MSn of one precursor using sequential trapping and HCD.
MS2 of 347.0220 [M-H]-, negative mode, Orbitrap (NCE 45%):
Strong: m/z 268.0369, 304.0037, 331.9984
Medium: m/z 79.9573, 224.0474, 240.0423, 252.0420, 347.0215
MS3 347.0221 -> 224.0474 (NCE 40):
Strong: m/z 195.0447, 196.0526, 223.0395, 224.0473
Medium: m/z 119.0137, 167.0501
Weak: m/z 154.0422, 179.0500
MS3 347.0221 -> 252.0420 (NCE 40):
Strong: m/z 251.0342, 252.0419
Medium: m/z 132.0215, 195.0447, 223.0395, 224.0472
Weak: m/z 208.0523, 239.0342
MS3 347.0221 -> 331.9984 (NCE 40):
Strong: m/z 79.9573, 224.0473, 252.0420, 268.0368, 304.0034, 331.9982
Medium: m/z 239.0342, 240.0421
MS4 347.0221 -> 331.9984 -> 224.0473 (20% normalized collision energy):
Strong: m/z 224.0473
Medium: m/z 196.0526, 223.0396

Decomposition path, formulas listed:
C16H11O7S- -(C2H3O4S)-> C14H8O3-
C16H11O7S- -(CH3O3S)-> C15H8O4-
C16H11O7S- -(CH3)-> C15H8O7S- -(CO4S)-> C14H8O3-
Formula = C16H12O7S
Smiles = c12ccc(O)cc1occ(-c1ccc(OC)c(S(=O)(=O)O)c1)c2=O
